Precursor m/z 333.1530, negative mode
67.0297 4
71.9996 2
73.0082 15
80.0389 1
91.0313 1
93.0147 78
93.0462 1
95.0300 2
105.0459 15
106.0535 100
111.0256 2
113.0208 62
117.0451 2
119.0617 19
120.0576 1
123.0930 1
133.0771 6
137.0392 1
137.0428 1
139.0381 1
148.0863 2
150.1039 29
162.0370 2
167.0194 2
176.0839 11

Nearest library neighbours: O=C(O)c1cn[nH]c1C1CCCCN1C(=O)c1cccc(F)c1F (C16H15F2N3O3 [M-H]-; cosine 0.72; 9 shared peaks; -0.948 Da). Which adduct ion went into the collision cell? [M-H]-. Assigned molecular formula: C17H20F2N4O. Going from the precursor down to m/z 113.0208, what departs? C11H16N4O. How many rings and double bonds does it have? 9. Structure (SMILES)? CC(NC(=O)N1CCCCC1c1cn[nH]c1)c1cccc(F)c1F. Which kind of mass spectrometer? Bruker timsTOF Pro 2. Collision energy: 60 eV. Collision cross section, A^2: 176.9.
